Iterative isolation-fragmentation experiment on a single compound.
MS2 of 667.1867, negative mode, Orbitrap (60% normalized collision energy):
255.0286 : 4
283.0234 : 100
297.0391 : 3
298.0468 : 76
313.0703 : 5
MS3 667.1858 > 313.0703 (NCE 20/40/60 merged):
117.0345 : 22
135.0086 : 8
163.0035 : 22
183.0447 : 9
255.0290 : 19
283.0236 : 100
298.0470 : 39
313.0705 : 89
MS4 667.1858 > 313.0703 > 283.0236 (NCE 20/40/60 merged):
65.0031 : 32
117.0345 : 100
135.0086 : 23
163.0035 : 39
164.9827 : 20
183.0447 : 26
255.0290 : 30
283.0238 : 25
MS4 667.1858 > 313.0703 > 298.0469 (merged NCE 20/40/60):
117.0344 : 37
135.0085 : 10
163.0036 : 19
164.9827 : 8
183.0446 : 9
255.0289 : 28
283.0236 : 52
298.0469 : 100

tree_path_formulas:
C30H35O17- -(C13H22O11)-> C17H13O6- -(C2H6)-> C15H7O6-
C30H35O17- -(C13H22O11)-> C17H13O6- -(CH3)-> C16H10O6-
adduct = [M+HCOO]-
formula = C29H34O15
np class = Shikimates and Phenylpropanoids > Flavonoids > Flavones
smiles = COc1ccc(-c2cc(=O)c3c(O)c(OC)c(OC4OC(COC5OC(C)C(O)C(O)C5O)C(O)C(O)C4O)cc3o2)cc1
name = Pectolinarin
